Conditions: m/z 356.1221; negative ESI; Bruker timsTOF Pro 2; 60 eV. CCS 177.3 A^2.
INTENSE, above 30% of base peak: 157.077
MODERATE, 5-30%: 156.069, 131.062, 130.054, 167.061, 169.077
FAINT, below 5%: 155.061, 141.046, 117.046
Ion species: [M-H]-. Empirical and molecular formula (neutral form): C19H17F2N3O2. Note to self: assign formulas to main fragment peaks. 167.061 C11H7N2-, 157.077 C10H9N2-, 156.069 C10H8N2-, 131.062 C8H7N2-, 130.054 C8H6N2-. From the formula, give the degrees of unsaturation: 12. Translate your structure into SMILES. O=C(c1cccc(OC(F)F)c1)N1CCCC1c1nc2ccccc2[nH]1.
